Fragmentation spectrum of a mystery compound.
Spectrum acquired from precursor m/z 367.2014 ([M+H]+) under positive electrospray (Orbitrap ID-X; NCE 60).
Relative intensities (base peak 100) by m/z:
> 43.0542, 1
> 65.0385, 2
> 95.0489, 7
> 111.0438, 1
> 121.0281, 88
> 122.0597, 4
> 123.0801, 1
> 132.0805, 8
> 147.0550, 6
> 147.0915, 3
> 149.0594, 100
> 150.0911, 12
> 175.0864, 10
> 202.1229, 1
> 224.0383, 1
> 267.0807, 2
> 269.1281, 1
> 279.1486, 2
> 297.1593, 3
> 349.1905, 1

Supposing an [M+H]+ ion, M works out to 367.2014 - 1.0073 = 366.1941 Da.
Note: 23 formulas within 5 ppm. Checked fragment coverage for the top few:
C22H26N2O3 -0.6 ppm, 98%
C16H27N6O2P +2.2 ppm, 98%
C15H23FN8O2 +3.6 ppm, 98%
Fragment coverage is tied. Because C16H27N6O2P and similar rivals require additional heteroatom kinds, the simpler C22H26N2O3 is chosen (-0.6 ppm; RDBE 11).
Going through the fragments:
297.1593 C18H21N2O2+, loss of C4H6O
175.0864 C10H11N2O+, loss of C12H16O2
149.0594 C9H9O2+, loss of C13H18N2O
132.0805 C9H10N+, loss of C13H17NO3
122.0597 C7H8NO+, loss of C15H19NO2
121.0281 C7H5O2+, loss of C15H22N2O
95.0489 C6H7O+, loss of C16H20N2O2
Formula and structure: C22H26N2O3; CCOc1ccc(C(=O)Nc2ccc3c(c2)N(C(=O)C(C)C)CCC3)cc1
